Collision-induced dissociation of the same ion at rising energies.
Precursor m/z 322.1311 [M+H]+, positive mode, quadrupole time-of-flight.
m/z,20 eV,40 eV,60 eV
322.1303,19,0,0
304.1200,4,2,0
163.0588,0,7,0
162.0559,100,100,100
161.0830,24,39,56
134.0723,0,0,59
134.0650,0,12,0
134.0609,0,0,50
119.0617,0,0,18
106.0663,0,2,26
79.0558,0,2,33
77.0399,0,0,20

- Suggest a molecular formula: C17H15N5O2
- Deduced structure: c1(C(=O)Nc2ccc(-c3nnc[nH]3)cc2)cc2c([nH]c1=O)CCC2
